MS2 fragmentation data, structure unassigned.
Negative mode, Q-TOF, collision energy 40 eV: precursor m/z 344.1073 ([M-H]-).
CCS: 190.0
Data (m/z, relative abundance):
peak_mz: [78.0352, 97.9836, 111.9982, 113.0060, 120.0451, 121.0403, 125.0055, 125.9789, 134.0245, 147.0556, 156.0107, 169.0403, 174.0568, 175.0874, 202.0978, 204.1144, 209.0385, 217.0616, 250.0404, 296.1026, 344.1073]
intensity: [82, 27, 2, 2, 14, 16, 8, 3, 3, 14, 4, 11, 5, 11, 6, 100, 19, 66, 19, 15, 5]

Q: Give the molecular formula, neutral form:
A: C17H19N3O3S
Q: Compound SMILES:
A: CSc1ccc(C(=O)N2CCC(NC(=O)c3cccnc3)CC2)o1
